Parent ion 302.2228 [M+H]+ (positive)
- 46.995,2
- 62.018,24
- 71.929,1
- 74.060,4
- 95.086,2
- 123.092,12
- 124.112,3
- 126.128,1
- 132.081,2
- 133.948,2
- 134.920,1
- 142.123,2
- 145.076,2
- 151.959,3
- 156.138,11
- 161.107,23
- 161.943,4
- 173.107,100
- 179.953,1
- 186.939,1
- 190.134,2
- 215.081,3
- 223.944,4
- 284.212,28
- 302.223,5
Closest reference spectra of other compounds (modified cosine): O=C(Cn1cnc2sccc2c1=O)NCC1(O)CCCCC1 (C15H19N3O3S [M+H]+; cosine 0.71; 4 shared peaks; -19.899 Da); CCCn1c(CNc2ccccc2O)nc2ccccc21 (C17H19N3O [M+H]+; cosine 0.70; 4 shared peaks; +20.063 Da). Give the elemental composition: C18H27N3O. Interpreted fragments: 284.212 C18H26N3+, 173.107 C11H13N2+, 161.107 C10H13N2+, 124.112 C8H14N+, 74.060 C3H8NO+. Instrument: Orbitrap ID-X. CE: 30% (normalized).
